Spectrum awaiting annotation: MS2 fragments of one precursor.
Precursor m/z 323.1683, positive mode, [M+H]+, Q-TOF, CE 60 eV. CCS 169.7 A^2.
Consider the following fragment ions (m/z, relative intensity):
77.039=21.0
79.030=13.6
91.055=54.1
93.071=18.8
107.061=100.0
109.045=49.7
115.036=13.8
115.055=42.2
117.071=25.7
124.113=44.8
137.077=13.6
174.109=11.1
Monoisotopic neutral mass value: 322.1605. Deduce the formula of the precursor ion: C16H21F2N4O+. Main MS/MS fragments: 124.113 C8H14N+, 115.036 C6H5F2+, 109.045 C7H6F+. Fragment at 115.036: C6H5F2+. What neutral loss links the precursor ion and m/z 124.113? C8H7F2N3O. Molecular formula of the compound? C16H20F2N4O. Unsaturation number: 8. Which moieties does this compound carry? urea, piperidine, pyrrolidine. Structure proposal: C12CCC(CC3(C1)CC3(F)F)N2C(=O)NCCc1cnccn1.
